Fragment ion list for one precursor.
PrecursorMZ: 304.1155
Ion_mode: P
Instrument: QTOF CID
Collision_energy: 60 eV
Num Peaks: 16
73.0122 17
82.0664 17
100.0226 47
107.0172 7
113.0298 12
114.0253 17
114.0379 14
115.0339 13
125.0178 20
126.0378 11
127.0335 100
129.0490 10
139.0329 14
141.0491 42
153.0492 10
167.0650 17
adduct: [M+H]+
neutral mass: 303.1075
precursor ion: C12H22N3O2S2+
fragments: 167.0650 C8H11N2S+, 141.0491 C6H9N2S+, 127.0335 C5H7N2S+, 125.0178 C5H5N2S+, 114.0253 C4H6N2S+, 100.0226 C4H6NS+, 82.0664 C5H8N+, 73.0122 C3H5S+
formula: C12H21N3O2S2
rdbe: 4
groups: tertiary amine, aniline nitrogen, thiazole
smiles: Cc1csc(N2CCCN(CCS(C)(=O)=O)CC2)n1
name: 1-(2-methanesulfonylethyl)-4-(4-methyl-1,3-thiazol-2-yl)-1,4-diazepane
